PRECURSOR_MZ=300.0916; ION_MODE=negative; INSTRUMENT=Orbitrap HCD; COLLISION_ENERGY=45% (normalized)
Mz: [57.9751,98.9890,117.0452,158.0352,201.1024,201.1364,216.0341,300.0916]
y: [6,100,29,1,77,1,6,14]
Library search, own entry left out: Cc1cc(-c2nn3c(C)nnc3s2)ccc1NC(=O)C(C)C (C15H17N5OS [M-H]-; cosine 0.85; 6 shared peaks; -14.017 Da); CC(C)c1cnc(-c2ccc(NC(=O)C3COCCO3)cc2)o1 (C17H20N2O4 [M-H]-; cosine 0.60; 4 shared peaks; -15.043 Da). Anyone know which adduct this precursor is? [M-H]-. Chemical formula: C14H15N5OS. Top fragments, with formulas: 216.0341 C9H6N5S-. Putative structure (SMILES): CC(C)CC(=O)Nc1cccc(-c2nn3cnnc3s2)c1.
